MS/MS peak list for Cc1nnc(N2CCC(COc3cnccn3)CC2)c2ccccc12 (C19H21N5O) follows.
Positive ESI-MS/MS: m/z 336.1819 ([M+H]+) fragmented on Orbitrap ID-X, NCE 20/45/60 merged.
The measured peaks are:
[143.060 | 9% "C9H7N2+"; 144.068 | 2% "C9H8N2+"; 145.076 | 6% "C9H9N2+"; 160.087 | 4% "C9H10N3+"; 172.087 | 41% "C10H10N3+"; 184.087 | 5% "C11H10N3+"; 186.103 | 7% "C11H12N3+"; 198.103 | 5% "C12H12N3+"; 212.118 | 7% "C13H14N3+"; 240.149 | 88% "C15H18N3+"; 336.182 | 100% "C19H22N5O+"]
